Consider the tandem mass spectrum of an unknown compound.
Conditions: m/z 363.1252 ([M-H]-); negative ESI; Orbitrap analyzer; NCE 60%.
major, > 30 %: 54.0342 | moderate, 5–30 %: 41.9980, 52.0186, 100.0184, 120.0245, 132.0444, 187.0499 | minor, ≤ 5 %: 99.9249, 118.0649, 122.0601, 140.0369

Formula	C20H17FN4O2
Smiles	Cn1nc(-c2ccc(F)cc2)cc1C(=O)Nc1ccc2c(c1)C(=O)NCC2
